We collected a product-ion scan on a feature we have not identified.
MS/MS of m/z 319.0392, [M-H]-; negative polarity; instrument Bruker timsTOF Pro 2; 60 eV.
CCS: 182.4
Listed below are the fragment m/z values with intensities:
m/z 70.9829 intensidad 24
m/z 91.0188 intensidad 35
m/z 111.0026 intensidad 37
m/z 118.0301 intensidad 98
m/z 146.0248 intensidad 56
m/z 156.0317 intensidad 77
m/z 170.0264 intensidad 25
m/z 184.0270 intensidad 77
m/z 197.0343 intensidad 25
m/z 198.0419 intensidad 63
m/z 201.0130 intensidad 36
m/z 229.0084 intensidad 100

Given [M-H]-, one obtains M = 319.0392 + 1.0073 = 320.0465 Da.
There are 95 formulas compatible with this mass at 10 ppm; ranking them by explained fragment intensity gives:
C14H12N2O5S -0.7 ppm, 100%
C13H10FN4O3P -3.1 ppm, 96%
C14H10ClFN4O2 -3.6 ppm, 96%
C11H10F2N2O7 +2.7 ppm, 93%
C16H9N4O2P +0.5 ppm, 91%
The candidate C14H12N2O5S wins on explained fragment intensity; error -0.7 ppm, RDBE 10.
Interpreting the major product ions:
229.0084 C11H5N2O2S-, loss of C3H6O3
201.0130 C10H5N2OS-, loss of C4H6O4
146.0248 C8H4NO2-, loss of C6H7NO3S
118.0301 C7H4NO-, loss of C7H7NO4S
111.0026 C4H3N2S-, loss of C10H8O5
91.0188 C6H3O-, loss of C8H8N2O4S
Explained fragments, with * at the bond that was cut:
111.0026 *NCc1nc(*)cs1
Best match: O=C(O)c1csc(CNC(=O)c2cccc3c2OCCO3)n1 [C14H12N2O5S]
